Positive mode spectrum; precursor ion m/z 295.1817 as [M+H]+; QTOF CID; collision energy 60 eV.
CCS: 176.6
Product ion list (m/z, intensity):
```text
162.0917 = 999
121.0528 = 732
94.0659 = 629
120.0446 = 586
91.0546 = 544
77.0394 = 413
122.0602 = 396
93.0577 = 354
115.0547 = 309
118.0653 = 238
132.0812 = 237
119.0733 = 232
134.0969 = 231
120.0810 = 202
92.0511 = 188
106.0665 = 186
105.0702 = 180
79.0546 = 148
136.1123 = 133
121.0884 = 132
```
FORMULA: C19H22N2O
SMILES: Cc1cc(C(=O)Nc2ccc3c(c2)CCC3)c(C)n1C1CC1
